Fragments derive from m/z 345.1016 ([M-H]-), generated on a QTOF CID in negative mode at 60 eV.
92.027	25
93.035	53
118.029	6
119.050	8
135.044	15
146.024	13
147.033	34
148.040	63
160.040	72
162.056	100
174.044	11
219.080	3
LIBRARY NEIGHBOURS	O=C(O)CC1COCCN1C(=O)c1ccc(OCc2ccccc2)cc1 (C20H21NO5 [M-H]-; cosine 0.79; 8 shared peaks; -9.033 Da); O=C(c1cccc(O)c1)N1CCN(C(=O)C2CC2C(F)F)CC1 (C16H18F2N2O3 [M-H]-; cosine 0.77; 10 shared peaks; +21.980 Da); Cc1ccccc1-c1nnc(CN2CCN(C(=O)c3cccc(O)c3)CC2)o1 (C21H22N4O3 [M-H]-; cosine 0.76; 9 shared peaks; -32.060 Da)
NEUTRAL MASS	346.1084
FORMULA	C18H19ClN2O3
FRAGMENTS	162.056 C9H8NO2-, 160.040 C9H6NO2-, 148.040 C8H6NO2-
RDBE	10
NAME	rac-3-[(3-chlorophenyl)methoxy]-N-[(3R,4S)-4-hydroxypyrrolidin-3-yl]benzamide
SMILES	O=C(NC1CNCC1O)c1cccc(OCc2cccc(Cl)c2)c1
